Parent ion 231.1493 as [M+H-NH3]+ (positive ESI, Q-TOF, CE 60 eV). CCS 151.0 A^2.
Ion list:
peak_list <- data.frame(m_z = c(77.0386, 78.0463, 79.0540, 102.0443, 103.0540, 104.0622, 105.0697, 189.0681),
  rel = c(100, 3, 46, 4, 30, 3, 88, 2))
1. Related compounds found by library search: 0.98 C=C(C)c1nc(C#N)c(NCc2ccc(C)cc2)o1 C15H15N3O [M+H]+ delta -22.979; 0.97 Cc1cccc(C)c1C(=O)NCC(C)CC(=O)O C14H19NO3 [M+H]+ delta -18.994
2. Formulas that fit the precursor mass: C14H21N3O (+0.4 ppm), C11H22FN3O2 (-4.2 ppm), C12H26NO2P (-6.2 ppm), C7H18FN9 (+6.7 ppm), C13H26ClNO (-7.0 ppm)
3. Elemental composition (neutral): C14H21N3O
4. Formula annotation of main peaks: 105.0697 C8H9+; 103.0540 C8H7+; 102.0443 C8H6+; 79.0540 C6H7+; 78.0463 C6H6+; 77.0386 C6H5+
5. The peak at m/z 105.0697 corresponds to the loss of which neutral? C6H10N2O
6. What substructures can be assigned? secondary amine; urea; benzene ring; piperidine
7. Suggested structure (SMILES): C1CN(C(N)=O)CCC1NCc1ccccc1C
